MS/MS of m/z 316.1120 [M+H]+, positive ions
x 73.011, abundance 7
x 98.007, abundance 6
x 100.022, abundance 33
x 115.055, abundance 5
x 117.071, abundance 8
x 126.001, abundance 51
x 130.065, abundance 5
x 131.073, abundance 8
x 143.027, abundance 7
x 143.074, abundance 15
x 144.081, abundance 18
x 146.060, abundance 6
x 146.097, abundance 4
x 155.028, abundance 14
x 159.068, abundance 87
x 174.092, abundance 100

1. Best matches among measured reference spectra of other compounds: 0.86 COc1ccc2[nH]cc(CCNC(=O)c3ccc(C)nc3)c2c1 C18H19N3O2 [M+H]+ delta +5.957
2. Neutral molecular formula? C16H17N3O2S
3. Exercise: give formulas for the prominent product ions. 174.092 C11H12NO+; 159.068 C10H9NO+; 144.081 C10H10N+; 126.001 C5H4NOS+; 100.022 C4H6NS+
4. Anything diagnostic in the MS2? 130.065 = indolylmethyl (quinolinium)
5. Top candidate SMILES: COc1cccc2[nH]cc(CCNC(=O)c3scnc3C)c12
6. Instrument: Bruker timsTOF Pro 2
7. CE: 40 eV
8. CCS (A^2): 168.7
